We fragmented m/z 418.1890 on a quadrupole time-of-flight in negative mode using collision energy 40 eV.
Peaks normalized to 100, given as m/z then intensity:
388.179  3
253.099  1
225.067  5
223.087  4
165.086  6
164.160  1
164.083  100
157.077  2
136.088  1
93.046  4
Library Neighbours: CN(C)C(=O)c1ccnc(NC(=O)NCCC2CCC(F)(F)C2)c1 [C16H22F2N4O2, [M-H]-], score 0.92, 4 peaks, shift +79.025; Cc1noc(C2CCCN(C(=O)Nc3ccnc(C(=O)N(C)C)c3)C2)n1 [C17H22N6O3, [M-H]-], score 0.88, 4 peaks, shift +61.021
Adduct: [M-H]-
Neutral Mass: 419.1957
Candidate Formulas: C23H25N5O3 (+1.3 ppm), C15H30ClN9OS (-4.7 ppm), C12H33N7O5S2 (-5.2 ppm), C20H35Cl2N3S (+8.1 ppm), C21H32F3NS2 (+8.2 ppm); 109 CHNOPSFCl formulas within 10 ppm
Formula: C23H25N5O3
Neutral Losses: CH2O (formaldehyde) to 388.179
Rdbe: 14
Groups: amide; benzene ring; pyridine; pyrazole
Smiles: CN(C)C(=O)c1ccnc(NC(=O)C2CCOC2c2ccnn2Cc2ccccc2)c1
